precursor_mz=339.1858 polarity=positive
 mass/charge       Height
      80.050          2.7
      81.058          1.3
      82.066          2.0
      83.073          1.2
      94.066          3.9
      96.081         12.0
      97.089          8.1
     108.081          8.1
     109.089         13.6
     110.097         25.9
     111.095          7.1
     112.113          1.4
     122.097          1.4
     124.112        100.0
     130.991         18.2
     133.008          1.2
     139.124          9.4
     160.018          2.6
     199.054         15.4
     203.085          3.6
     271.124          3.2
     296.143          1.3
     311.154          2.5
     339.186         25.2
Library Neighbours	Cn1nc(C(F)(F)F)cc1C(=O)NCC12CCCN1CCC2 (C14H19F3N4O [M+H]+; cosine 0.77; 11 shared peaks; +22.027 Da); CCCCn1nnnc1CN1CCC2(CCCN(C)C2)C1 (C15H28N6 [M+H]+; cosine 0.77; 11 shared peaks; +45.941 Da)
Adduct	[M+H]+
Neutral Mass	338.1776
Formula	C16H26N4O2S
Rdbe	6
Smiles	CN1CCCC12CCN(S(=O)(=O)c1cnn(C3CCCC3)c1)C2
Instrument	Bruker timsTOF Pro 2
Collision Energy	40 eV
Ccs	183.1
